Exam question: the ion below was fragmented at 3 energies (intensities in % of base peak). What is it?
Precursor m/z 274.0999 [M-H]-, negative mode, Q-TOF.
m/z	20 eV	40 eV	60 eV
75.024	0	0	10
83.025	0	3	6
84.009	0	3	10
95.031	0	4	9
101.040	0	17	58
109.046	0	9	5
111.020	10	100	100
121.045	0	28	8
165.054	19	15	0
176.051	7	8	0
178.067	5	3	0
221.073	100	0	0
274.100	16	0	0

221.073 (C11H10FN2O2-) rules the low-energy spectrum, and 111.020 (C4H3N2O2-) rules the high-energy one.
{"fragments": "221.073 C11H10FN2O2-; 165.054 C7H7N3O2-; 121.045 C8H6F-; 111.020 C4H3N2O2-; 101.040 C8H5-", "formula": "C14H14FN3O2", "smiles": "N#CCCC1NC(=O)C(Cc2cccc(F)c2)NC1=O"}
